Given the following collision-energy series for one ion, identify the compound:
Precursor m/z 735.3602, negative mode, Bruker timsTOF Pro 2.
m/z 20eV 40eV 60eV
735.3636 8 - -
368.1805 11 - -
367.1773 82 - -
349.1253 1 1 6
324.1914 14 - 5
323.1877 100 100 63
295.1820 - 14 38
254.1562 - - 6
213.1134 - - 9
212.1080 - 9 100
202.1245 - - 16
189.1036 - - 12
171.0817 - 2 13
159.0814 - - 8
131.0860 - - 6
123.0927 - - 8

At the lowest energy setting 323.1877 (C19H23N4O-) is the base peak; at the highest, 212.1080 (C14H14NO-) is.
Adduct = [2M-H]-
Formula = C20H24N4O3
Smiles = Cc1ccc(C2CC2C(=O)N2CCCC(n3cc(C(=O)O)nn3)C2)cc1C
